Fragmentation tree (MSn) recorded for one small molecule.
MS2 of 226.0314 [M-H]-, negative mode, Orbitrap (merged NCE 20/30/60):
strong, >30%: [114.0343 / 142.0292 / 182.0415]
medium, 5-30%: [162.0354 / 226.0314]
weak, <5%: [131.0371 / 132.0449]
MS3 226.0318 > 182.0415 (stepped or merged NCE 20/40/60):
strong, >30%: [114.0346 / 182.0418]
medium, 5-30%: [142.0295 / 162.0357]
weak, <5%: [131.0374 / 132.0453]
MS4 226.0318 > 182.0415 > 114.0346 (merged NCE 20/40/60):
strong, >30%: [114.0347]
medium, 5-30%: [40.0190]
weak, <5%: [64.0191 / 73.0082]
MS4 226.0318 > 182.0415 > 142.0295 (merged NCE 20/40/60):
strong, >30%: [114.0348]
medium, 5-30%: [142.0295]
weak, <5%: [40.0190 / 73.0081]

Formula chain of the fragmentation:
C10H6F2NO3- -(CO2)-> C9H6F2NO- -(CH2F2O)-> C8H4N-
C10H6F2NO3- -(CO2)-> C9H6F2NO- -(F2H2)-> C9H4NO-
FORMULA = C10H7F2NO3
SMILES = O=C(O)c1cc2c(OC(F)F)cccc2[nH]1
NAME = 4-(difluoromethoxy)-1H-indole-2-carboxylic Acid
